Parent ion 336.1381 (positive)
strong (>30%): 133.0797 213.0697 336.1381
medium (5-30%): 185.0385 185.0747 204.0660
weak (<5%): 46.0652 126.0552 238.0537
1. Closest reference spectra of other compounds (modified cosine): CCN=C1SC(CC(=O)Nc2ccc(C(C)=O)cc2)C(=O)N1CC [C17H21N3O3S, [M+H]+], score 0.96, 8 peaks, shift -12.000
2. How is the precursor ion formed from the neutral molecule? [M+H]+
3. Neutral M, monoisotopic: 335.1304
4. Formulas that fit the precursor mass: C16H21N3O3S (+1.4 ppm), C11H24F3N3OS2 (-1.4 ppm), C13H25ClF3NOS (+3.2 ppm), C21H18FNO2 (-4.0 ppm); 30 CHNOPSFCl formulas within 5 ppm
5. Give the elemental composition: C16H21N3O3S
6. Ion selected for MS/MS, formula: C16H22N3O3S+
7. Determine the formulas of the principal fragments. 213.0697 C9H13N2O2S+, 204.0660 C11H10NO3+, 185.0747 C8H13N2OS+, 133.0797 C5H13N2S+, 126.0552 C6H8NO2+
8. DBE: 8
9. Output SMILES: CCN=C1SC(C(=O)Nc2ccccc2OC)CC(=O)N1CC
10. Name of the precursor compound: 3-ethyl-2-(ethylimino)-N-(2-methoxyphenyl)-4-oxo-1,3-thiazinane-6-carboxamide
11. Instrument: Orbitrap ID-X
12. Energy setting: 20% (normalized)
